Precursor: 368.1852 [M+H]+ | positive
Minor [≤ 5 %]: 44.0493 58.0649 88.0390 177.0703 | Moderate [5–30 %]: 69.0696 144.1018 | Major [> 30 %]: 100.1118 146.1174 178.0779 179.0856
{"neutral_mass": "367.1784", "candidate_formulas": "C22H25NO4 (-1.2 ppm), C15H25N7O2S (-3.1 ppm), C15H31ClN3O3P (-3.4 ppm); 29 CHNOPSFCl formulas within 5 ppm", "formula": "C22H25NO4", "fragments": "179.0856 C14H11+, 178.0779 C14H10+, 146.1174 C7H16NO2+, 144.1018 C7H14NO2+, 100.1118 C6H14N+, 88.0390 C3H6NO2+, 69.0696 C5H9+, 44.0493 C2H6N+", "rdbe": "11", "class": "Organic acids and derivatives > Carboxylic acids and derivatives > Amino acids, peptides, and analogues", "smiles": "CCC(C)C(C(=O)O)N(C)C(=O)OCC1c2ccccc2-c2ccccc21", "name": "Fmoc-N-Me-Ile-OH", "instrument": "Orbitrap ID-X", "collision_energy": "merged NCE 15/20/60"}
